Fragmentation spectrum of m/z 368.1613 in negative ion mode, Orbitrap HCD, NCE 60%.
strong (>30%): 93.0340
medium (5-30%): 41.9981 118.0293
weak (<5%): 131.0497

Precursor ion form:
[M-H]-
Which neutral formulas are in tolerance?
C20H23N3O4 (-0.8 ppm), C15H26F3N3O2S (-3.3 ppm), C14H29Cl2N5O2 (-3.4 ppm); 31 CHNOPSFCl formulas within 5 ppm
Predicted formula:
C20H23N3O4
Assigned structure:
N#CC1(CCCN2C(=O)NC3(CCOc4ccccc43)C2=O)CCOCC1
